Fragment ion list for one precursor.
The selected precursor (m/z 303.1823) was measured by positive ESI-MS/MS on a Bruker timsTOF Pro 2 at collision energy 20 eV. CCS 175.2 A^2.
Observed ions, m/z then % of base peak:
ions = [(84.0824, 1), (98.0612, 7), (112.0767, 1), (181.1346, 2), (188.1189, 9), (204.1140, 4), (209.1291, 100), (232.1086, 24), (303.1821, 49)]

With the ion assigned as [M+H]+, the free molecule has mass 303.1823 - 1.0073 = 302.1750.
We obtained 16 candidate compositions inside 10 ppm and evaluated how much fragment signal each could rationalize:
C16H22N4O2 +2.5 ppm, 100%
C14H27N2O3P -3.0 ppm, 100%
C9H19FN10O +7.6 ppm, 100%
Equal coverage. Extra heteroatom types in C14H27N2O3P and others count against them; C16H22N4O2 stands (+2.5 ppm, RDBE 8).
Going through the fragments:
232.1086 C12H14N3O2+, loss of pyrrolidine (C4H9N)
209.1291 C11H17N2O2+, loss of C5H6N2
204.1140 C11H14N3O+, loss of C5H9NO
188.1189 C11H14N3+, loss of C5H9NO2
98.0612 C5H8NO+, loss of C11H15N3O
Each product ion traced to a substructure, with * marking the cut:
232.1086 *C(=O)N1CCCC(C(=O)Nc2cccnc2)C1
209.1291 *C(=O)C1CCCN(C(=O)N2CCCC2)C1
204.1140 *N1CCCC(C(=O)Nc2cccnc2)C1
98.0612 *C(=O)N1CCCC1
Formula C16H22N4O2 - structure C1CC(C(=O)Nc2cccnc2)CN(C(=O)N2CCCC2)C1.
